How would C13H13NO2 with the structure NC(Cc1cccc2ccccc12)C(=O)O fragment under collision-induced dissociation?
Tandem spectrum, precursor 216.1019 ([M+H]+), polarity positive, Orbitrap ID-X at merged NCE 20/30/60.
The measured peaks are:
TALL, 30-100%: 153.0697; 157.0646; 170.0965
MEDIUM, 5-30%: 128.0619; 129.0697; 152.0621; 181.0648; 199.0754; 216.1020
SHORT, 0-5%: 141.0697; 143.0854; 145.0648; 155.0853; 169.0648
